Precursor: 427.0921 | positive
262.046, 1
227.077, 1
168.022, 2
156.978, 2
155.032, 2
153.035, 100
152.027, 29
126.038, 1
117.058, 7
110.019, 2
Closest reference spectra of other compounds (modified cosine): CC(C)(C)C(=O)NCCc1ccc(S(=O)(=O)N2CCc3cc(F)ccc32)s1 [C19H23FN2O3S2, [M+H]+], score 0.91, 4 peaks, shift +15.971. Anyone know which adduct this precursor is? [M+H]+. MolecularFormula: C19H23ClN2O3S2. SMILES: CC(C)(C)C(=O)NCCc1ccc(S(=O)(=O)N2CCc3c(Cl)cccc32)s1. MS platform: Bruker timsTOF Pro 2. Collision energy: 40 eV. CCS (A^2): 202.7.
